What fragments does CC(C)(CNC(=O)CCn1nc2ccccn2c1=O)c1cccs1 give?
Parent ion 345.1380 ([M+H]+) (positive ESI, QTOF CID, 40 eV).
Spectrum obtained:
{"mz": [93.0457, 97.0118, 136.0513, 139.0583, 148.0515, 190.0623],
 "intensity": [2, 8, 100, 10, 14, 12],
 "annotation": ["", "", "C6H6N3O+", "C8H11S+", "C7H6N3O+", "C9H8N3O2+"]}
